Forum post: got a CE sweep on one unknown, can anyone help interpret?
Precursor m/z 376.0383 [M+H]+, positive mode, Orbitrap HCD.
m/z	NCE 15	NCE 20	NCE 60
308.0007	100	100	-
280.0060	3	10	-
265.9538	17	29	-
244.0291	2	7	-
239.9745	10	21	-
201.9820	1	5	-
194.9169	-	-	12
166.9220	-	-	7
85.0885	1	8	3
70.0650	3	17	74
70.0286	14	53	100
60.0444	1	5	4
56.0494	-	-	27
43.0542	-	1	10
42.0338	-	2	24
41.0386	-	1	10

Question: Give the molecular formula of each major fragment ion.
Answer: 308.0007 C12H13Cl3NO2+; 280.0060 C11H13Cl3NO+; 265.9538 C9H7Cl3NO2+; 239.9745 C8H9Cl3NO+; 194.9169 C6H2Cl3O+; 70.0650 C4H8N+; 56.0494 C3H6N+; 41.0386 C3H5+
Question: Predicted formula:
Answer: C15H16Cl3N3O2
Question: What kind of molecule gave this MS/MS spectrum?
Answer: Phenol ethers
Question: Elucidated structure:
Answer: C(C)CN(CCOc1c(Cl)cc(Cl)cc1Cl)C(=O)n1ccnc1
Question: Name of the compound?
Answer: Prochloraz
